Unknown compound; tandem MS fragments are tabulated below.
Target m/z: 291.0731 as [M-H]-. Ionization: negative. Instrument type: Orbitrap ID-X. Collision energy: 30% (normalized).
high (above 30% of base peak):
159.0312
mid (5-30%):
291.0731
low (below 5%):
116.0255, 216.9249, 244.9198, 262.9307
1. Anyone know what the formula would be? C12H12N4O5
2. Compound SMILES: N#Cc1cn(C2OC(CO)C(O)C2O)c2nc[nH]c(=O)c12
3. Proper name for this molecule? Jaspamycin
